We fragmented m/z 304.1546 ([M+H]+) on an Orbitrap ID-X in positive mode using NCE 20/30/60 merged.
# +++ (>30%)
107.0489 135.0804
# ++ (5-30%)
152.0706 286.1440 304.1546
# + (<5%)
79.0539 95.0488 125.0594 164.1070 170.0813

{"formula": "C17H21NO4", "smiles": "CC(Cc1ccc(O)cc1)NCC(O)c1cc(O)cc(O)c1", "name": "fenoterol"}
